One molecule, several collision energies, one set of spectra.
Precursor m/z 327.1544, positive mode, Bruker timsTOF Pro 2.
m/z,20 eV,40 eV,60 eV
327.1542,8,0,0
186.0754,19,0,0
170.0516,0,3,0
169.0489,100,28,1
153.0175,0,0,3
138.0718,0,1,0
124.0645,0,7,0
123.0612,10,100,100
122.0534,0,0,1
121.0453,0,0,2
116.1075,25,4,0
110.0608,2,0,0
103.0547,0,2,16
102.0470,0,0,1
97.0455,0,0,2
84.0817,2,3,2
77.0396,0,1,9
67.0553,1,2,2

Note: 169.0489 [C9H10FS+] is the top peak at low CE, replaced by 123.0612 [C8H8F+] once the energy is high.
{"adduct": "[M+H]+", "fragments": "186.0754 C9H13FNS+, 169.0489 C9H10FS+, 123.0612 C8H8F+, 116.1075 C6H14NO+, 103.0547 C8H7+", "formula": "C16H23FN2O2S", "smiles": "COC1CCC(NC(=O)NCc2ccc(F)cc2CSC)C1", "name": "1-({4-fluoro-2-[(methylsulfanyl)methyl]phenyl}methyl)-3-(3-methoxycyclopentyl)urea"}
